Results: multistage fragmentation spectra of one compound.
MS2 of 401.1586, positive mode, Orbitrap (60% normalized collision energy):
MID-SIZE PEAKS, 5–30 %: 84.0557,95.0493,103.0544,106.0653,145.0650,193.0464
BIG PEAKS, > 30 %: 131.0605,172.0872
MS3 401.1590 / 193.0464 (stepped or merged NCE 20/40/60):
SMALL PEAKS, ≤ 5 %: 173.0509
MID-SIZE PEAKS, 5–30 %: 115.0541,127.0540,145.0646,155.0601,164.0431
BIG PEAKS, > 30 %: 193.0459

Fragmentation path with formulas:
C21H20F3N4O+, minus C10H13FN4 gives C11H7F2O+
Question: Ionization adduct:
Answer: [M+H]+
Question: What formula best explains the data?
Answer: C21H19F3N4O
Question: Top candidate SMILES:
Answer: Cc1nc(C(NC(=O)C2CC2c2ccc(C(F)(F)F)cc2)c2ccccc2)n[nH]1
